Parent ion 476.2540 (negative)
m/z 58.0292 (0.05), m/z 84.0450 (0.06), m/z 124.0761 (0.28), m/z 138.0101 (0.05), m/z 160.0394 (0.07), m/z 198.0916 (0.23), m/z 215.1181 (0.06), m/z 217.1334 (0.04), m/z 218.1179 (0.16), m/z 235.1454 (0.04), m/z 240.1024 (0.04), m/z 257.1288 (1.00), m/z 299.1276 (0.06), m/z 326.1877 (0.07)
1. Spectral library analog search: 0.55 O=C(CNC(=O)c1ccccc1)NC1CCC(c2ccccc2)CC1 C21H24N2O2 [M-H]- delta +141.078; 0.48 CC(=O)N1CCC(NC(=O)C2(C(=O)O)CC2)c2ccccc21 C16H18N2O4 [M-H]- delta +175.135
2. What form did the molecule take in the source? [M-H]-
3. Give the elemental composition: C28H35N3O4
4. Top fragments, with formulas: 257.1288 C15H17N2O2-; 198.0916 C13H12NO-; 124.0761 C7H10NO-
5. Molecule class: Benzenoids > Benzene and substituted derivatives > Benzoic acids and derivatives
6. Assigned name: 1-ACETYL-N-BENZYL-4-(N-CYCLOPENTYL4-METHOXYBENZAMIDO)PIPERIDINE-4-CARBOXAMIDE
7. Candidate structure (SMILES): COc1ccc(C(=O)N(C2CCCC2)C2(C(=O)NCc3ccccc3)CCN(C(C)=O)CC2)cc1
8. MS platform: Orbitrap ID-X
9. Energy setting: 30% (normalized)
